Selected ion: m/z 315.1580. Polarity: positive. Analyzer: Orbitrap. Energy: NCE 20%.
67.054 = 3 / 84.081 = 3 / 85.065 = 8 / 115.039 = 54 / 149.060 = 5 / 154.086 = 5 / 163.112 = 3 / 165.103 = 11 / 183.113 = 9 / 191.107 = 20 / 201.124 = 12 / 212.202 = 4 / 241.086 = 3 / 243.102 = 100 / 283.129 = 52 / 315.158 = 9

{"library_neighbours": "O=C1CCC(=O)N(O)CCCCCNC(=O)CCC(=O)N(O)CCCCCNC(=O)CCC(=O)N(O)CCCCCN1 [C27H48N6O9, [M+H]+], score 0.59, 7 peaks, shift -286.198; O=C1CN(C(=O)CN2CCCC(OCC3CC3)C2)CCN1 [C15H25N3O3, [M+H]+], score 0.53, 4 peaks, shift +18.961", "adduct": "[M+H-H2O]+", "candidate_formulas": "C12H27ClF2N4S (0.0 ppm), C13H25N4O4P (-0.2 ppm), C19H24O5 (-3.3 ppm), C15H20N6O3 (+4.8 ppm); 22 CHNOPSFCl formulas within 5 ppm", "formula": "C19H24O5", "smiles": "Cc1cc(O)cc(Oc2cc(C)c(CC(O)C(C)(C)O)c(O)c2)c1"}
